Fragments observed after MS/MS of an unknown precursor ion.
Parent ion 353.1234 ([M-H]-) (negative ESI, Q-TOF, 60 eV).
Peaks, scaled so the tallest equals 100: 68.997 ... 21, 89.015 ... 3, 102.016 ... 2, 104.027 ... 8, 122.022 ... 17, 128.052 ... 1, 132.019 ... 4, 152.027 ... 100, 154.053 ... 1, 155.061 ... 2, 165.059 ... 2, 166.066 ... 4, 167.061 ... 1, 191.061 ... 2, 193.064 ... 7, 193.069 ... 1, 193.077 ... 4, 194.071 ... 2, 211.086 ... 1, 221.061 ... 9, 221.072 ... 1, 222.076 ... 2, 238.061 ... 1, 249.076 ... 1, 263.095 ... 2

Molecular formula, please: C16H17F3N4O2. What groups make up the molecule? amide; benzene ring; pyrazole; trifluoromethyl. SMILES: CCNC(=O)c1ccc(C)c(NC(=O)c2ccnn2CC(F)(F)F)c1.
